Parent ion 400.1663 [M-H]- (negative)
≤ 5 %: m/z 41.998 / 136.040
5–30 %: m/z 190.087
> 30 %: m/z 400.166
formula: C24H23N3O3
smiles: O=C(Nc1ccc(CNC(=O)c2ccccc2OCC2CC2)cc1)c1ccncc1
instrument: Orbitrap ID-X
collision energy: 20% (normalized)
